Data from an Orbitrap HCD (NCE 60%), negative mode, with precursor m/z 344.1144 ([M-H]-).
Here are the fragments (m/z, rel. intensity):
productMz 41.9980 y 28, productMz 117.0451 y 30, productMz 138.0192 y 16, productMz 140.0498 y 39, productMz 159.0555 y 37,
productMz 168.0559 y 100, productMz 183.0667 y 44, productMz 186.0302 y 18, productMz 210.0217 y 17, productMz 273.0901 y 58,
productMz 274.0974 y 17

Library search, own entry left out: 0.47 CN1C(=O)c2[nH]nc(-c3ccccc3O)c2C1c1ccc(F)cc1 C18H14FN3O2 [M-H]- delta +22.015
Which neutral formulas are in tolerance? C11H19N7O4S (-0.7 ppm), C19H15N5O2 (-2.6 ppm), C13H20ClN5O4 (+3.8 ppm); 31 CHNOPSFCl formulas within 5 ppm
Formula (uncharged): C19H15N5O2
What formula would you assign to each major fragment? 183.0667 C10H7N4-, 117.0451 C7H5N2-, 41.9980 CNO-
Which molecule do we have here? N-(3-{3-[3-(1H-PYRAZOL-5-YL)PHENYL]-1,2,4-OXADIAZOL-5-YL}PHENYL)ACETAMIDE
Which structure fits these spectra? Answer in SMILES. CC(=O)Nc1cccc(-c2nc(-c3cccc(-c4ccn[nH]4)c3)no2)c1
